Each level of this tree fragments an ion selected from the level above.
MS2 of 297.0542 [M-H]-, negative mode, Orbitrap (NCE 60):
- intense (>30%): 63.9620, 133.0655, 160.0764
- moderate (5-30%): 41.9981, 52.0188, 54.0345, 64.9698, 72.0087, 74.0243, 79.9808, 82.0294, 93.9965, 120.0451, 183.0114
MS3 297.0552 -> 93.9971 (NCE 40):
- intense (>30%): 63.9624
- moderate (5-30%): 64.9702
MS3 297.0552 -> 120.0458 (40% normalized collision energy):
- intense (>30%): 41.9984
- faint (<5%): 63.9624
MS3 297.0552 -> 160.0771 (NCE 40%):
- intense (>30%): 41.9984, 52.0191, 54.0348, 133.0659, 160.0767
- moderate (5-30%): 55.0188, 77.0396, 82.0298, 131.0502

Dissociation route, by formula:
C12H13N2O5S- -(C11H9NO3)-> CH4NO2S-
C12H13N2O5S- -(C5H7NO4S)-> C7H6NO-
C12H13N2O5S- -(C2H3NO4S)-> C10H10NO-
Top-ranked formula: C12H14N2O5S. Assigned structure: O=C(O)CNS(=O)(=O)C1CN(C(=O)c2ccccc2)C1.
